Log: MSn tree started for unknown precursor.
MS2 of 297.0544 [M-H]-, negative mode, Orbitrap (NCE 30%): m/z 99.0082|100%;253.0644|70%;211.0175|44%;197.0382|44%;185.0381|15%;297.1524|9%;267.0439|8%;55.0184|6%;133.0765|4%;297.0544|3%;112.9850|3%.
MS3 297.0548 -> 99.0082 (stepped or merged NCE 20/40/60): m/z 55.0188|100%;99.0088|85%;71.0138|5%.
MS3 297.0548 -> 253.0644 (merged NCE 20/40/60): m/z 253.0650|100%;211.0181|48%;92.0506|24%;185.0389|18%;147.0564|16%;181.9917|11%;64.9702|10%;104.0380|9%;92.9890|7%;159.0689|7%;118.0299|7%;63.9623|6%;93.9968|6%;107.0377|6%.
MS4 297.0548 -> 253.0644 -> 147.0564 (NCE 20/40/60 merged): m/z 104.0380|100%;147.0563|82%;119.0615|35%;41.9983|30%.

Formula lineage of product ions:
C12H13N2O5S- -(C8H10N2O2S)-> C4H3O3-
C12H13N2O5S- -(CO2)-> C11H13N2O3S-
formula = C12H14N2O5S
smiles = CNS(=O)(=O)c1ccc(N2CC(C(=O)O)CC2=O)cc1
